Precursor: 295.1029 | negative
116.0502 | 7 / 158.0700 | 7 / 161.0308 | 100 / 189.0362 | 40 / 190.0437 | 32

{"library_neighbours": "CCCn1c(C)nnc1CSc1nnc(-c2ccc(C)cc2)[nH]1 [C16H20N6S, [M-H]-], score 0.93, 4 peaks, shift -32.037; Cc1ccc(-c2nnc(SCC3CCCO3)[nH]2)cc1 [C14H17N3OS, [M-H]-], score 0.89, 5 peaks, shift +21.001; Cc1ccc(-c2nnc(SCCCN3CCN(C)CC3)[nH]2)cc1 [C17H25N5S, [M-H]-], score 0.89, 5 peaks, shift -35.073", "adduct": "[M-H]-", "candidate_formulas": "C12H19ClF2N2O2 (-0.5 ppm), C16H16N4S (+2.1 ppm), C13H22F2OS2 (+7.3 ppm), C8H15ClF2N8 (+8.6 ppm); 32 CHNOPSFCl formulas within 10 ppm", "formula": "C16H16N4S", "fragments": "190.0437 C9H8N3S-, 189.0362 C9H7N3S-, 158.0700 C9H8N3-", "smiles": "Cc1ccc(-c2nnc(SC(C)c3cccnc3)[nH]2)cc1", "instrument": "Bruker timsTOF Pro 2", "collision_energy": "40 eV", "ccs": "175.6"}
